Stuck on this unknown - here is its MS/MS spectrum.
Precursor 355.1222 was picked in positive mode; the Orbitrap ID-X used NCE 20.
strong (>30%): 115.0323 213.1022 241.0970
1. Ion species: [M+H]+
2. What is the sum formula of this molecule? C18H18N4O2S
3. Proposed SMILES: Cc1ccc(-c2ccc(=O)n(C(C)C(=O)Nc3ncc(C)s3)n2)cc1
